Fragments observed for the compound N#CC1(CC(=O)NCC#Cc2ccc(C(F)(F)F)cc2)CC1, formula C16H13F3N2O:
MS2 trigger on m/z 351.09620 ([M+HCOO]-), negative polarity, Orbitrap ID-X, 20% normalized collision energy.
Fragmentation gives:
m/e: 44.99774 106.02941 169.02681 237.06398 249.06392 257.08908 258.07303 277.09540 278.07932 285.08414 305.09033
Relative: 16 17 2 4 5 24 20 32 3 7 100
ann: - [C6H4NO-] [C9H4F3-] - [C13H8F3N2-] [C15H11F2N2-] [C15H10F2NO-] [C15H12F3N2-] [C15H11F3NO-] [C16H11F2N2O-] [C16H12F3N2O-]
